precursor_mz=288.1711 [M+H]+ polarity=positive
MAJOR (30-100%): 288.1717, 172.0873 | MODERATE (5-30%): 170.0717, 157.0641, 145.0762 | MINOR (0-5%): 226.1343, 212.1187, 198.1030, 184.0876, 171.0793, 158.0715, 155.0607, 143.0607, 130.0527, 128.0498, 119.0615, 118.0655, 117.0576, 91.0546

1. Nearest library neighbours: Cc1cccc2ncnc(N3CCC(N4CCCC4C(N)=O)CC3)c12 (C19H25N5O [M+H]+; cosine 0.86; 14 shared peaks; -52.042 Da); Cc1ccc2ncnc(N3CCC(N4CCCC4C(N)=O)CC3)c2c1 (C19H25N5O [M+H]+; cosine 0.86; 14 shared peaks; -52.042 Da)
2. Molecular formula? C16H21N3O2
3. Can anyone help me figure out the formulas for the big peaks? 172.0873 C10H10N3+, 170.0717 C10H8N3+, 145.0762 C9H9N2+
4. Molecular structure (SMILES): Cc1cccc2ncnc(N3CCC(OCCO)CC3)c12
5. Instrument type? Bruker timsTOF Pro 2
6. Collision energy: 20/40/60 eV combined
7. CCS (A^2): 168.8
